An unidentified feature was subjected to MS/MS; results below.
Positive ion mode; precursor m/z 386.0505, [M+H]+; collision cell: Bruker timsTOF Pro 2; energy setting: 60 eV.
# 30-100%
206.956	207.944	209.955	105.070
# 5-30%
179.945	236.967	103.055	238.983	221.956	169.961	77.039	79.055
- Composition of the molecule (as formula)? C18H16BrN3O2
- Assigned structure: c1ccccc1CCNC(=O)Cc1nc2ccc(Br)cc2c(=O)[nH]1
